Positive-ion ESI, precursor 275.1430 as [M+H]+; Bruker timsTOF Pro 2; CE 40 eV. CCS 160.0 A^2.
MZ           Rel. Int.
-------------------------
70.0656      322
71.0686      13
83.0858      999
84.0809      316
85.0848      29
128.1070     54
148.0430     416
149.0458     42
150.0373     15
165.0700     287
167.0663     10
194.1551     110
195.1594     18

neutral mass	274.1351
candidate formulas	C12H22N2O3S (+2.2 ppm), C8H21F2N4O2P (-4.7 ppm), C13H15FN6 (+5.5 ppm), C13H23O4P (+8.5 ppm); 17 CHNOPSFCl formulas within 10 ppm
formula	C12H22N2O3S
rdbe	3
smiles	NS(=O)(=O)CC1CCCN1C(=O)C1CCCCC1
